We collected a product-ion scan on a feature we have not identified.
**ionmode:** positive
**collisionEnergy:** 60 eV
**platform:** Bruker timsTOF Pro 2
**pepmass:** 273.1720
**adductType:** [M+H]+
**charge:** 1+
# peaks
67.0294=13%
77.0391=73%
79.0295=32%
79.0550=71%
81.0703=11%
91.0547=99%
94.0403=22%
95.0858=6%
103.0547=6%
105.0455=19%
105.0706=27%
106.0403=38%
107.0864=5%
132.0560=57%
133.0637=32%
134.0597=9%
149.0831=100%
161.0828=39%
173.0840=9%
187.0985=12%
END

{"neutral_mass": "272.1637", "formula": "C15H20N4O", "smiles": "CCc1nc(C#N)cc(N2CC3CCC2C(CO)C3)n1", "name": "2-ethyl-6-[6-(hydroxymethyl)-2-azabicyclo[2.2.2]octan-2-yl]pyrimidine-4-carbonitrile"}
